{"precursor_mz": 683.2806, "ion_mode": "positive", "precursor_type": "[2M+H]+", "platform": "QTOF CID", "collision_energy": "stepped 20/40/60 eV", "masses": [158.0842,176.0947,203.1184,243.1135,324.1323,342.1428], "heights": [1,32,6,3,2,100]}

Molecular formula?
C16H18F3N3O2
Can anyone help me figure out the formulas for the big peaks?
342.1428 C16H19F3N3O2+, 203.1184 C12H15N2O+
Substructures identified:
lactam, aniline nitrogen, benzene ring, trifluoromethyl
2D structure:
FC(F)(F)CN1CCC(Nc2ccc3c(c2)CCCC(=O)N3)C1=O
